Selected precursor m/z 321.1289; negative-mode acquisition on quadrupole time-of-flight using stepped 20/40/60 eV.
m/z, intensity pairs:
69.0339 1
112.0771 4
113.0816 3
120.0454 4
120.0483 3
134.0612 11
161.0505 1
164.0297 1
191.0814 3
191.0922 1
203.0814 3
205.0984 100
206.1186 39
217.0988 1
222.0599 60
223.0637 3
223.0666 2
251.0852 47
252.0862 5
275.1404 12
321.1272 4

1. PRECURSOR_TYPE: [M-H]-
2. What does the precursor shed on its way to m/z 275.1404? CH2S
3. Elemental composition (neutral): C16H22N2O3S
4. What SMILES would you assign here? CCCC(=O)N1CSCC1C(=O)NCc1cccc(OC)c1
